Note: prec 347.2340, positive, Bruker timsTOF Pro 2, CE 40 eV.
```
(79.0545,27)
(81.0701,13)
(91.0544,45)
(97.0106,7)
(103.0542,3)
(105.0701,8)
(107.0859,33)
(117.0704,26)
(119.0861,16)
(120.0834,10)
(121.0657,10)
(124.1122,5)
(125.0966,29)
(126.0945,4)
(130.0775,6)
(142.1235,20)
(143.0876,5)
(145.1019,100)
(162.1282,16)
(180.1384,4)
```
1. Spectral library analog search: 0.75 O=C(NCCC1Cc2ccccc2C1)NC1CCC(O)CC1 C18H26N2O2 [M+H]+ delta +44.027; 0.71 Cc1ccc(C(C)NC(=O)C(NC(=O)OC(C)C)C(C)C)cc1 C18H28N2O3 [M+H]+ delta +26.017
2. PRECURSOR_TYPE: [M+H]+
3. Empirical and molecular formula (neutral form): C20H30N2O3
4. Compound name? 1-(4-hydroxy-2-phenylpentyl)-3-(octahydro-1-benzofuran-4-yl)urea
5. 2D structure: CC(O)CC(CNC(=O)NC1CCCC2OCCC12)c1ccccc1
